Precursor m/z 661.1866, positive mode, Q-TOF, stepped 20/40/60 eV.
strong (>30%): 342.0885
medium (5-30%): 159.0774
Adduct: [2M+Na]+
Neutral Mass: 319.0991
Formula: C15H17N3O3S
Fragments: 342.0885 C15H17N3NaO3S+
Groups: sulfonamide; benzene ring; pyridine
Smiles: CN(C)c1cccc(NS(=O)(=O)c2ccc3c(c2)CCO3)n1
